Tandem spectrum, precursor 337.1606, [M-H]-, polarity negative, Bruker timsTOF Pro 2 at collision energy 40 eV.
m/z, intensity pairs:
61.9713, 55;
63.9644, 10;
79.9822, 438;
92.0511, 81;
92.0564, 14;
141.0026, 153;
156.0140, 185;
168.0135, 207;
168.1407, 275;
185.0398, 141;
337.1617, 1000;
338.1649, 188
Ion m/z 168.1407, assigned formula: C10H18NO-. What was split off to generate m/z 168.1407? C7H7NO2S. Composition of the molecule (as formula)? C17H26N2O3S. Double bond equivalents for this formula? 6. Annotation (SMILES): CC1CCC(C)(C(=O)NCc2ccccc2S(N)(=O)=O)C1(C)C.
